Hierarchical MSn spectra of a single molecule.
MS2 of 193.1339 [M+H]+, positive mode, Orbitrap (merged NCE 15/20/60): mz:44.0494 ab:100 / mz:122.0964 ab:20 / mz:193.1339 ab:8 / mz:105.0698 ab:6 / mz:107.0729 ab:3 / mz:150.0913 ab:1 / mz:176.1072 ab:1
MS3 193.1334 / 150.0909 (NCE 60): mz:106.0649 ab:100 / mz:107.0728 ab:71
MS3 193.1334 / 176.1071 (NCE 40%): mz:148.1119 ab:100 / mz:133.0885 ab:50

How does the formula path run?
C11H17N2O+, minus C2H5N gives C9H12NO+
C11H17N2O+, minus H3N gives C11H14NO+
{"formula": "C11H16N2O", "class": "Xylenes", "name": "tocainide", "smiles": "Cc1cccc(C)c1NC(=O)C(C)N"}
